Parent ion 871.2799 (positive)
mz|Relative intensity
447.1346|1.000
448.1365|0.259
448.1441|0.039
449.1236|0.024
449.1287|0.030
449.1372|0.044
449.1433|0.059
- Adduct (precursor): [2M+Na]+
- Proposed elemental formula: C23H24N2O4S
- Instrument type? Bruker timsTOF Pro 2
- Which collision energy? 40 eV
- Collision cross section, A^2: 280.1
